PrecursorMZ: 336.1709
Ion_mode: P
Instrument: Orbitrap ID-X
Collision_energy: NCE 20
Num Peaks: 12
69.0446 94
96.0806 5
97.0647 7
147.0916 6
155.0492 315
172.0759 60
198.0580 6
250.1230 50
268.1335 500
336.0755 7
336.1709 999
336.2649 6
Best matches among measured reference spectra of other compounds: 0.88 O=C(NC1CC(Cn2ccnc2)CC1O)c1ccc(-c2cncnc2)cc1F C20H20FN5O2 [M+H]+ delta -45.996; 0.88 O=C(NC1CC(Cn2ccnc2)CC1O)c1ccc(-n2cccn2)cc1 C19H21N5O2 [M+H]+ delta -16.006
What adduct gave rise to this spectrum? [M+H]+
Elemental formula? C20H21N3O2
Q: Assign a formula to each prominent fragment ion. 268.1335 C17H18NO2+, 250.1230 C17H16NO+, 172.0759 C11H10NO+, 155.0492 C11H7O+, 69.0446 C3H5N2+
Notes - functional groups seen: amide; alcohol; benzene ring; imidazole
Putative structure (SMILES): O=C(NC1CC(Cn2ccnc2)CC1O)c1ccc2ccccc2c1
